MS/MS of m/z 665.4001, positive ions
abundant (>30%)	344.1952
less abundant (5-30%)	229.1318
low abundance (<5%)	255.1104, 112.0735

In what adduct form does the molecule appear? [2M+Na]+
Which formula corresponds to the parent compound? C17H27N3O3
Assigned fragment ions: 344.1952 C17H27N3NaO3+, 255.1104 C13H16N2NaO2+, 229.1318 C12H18N2NaO+
Contained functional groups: alcohol; urea; pyridine
Which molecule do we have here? 1-[3-(cyclohexylmethoxy)pyridin-2-yl]-3-(3-hydroxy-2-methylpropyl)urea
Proposed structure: CC(CO)CNC(=O)Nc1ncccc1OCC1CCCCC1
Which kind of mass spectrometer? Bruker timsTOF Pro 2
Which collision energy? 40 eV
CCS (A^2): 264.4
